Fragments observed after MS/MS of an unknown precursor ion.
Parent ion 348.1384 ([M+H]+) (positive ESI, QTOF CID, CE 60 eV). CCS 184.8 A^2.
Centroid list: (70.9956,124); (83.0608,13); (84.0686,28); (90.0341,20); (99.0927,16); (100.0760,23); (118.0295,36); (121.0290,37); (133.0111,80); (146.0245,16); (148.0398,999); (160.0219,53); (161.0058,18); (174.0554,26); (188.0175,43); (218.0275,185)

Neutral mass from [M+H]+: 348.1384 - 1.0073 = 347.1311 Da.
72 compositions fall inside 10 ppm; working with C17H21N3O3S (+2.2 ppm; RDBE 9).
Which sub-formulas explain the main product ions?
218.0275 C11H8NO2S+, loss of C6H14N2O
188.0175 C10H6NOS+, loss of C7H16N2O2
160.0219 C9H6NS+, loss of C8H16N2O3
121.0290 C7H5O2+, loss of C10H17N3OS
Solution: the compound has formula C17H21N3O3S and SMILES OCCN1CCN(Cc2csc(-c3ccc4c(c3)OCO4)n2)CC1.
